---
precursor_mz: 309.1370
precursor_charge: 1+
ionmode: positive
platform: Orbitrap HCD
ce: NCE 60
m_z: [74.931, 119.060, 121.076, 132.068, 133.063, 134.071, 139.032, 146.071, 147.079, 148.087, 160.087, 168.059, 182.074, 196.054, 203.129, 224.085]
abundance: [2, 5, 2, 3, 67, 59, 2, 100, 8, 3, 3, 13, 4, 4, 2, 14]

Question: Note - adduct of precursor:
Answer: [M+H]+
Question: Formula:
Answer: C14H20N4O2S
Question: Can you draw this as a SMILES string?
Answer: CCCS(=O)(=O)N1CCN(c2nc3ccccc3[nH]2)CC1
